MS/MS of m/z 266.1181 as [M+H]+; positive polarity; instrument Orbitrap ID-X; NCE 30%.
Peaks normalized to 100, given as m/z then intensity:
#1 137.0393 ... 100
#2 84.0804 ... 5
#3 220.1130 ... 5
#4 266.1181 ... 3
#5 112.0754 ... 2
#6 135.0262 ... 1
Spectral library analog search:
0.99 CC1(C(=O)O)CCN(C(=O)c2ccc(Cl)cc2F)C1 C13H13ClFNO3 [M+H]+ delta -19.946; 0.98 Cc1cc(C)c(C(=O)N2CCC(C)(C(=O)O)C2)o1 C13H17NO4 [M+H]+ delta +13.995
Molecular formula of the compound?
C14H16FNO3
Precursor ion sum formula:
C14H17FNO3+
SMILES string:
Cc1ccc(C(=O)N2CCC(C)(C(=O)O)C2)cc1F
